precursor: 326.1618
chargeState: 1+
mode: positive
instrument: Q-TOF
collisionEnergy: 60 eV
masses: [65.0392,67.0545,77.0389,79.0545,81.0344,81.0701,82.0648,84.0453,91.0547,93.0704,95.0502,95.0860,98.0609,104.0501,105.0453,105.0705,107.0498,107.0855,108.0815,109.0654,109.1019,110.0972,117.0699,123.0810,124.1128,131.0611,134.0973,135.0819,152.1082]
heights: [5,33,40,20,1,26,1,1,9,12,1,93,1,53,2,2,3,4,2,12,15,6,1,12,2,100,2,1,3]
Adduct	[M+H]+
Formula	C17H19N5O2
Smiles	n1nc(CN2C(=O)CC3(CCCCC3)C2=O)n(-c2ccccc2)n1
